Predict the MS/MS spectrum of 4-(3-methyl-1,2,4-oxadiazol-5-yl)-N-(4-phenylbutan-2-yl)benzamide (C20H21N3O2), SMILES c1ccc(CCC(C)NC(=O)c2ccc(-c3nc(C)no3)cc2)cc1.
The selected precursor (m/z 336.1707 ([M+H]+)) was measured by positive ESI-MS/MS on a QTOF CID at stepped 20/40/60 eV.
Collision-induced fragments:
s [over 30%] at m/z 204.078 [C10H10N3O2+] / 91.055 [C7H7+] / 336.171 [C20H22N3O2+] / 187.051 [C10H7N2O2+].
m [5 to 30%] at m/z 148.040 / 103.019 [C7H3O+] / 161.072 [C9H9N2O+] / 105.034 [C7H5O+] / 159.056 [C9H7N2O+] / 83.024 [C3H3N2O+].
w [up to 5%] at m/z 77.039 [C6H5+] / 120.045 [C7H6NO+].
CCS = 183.6
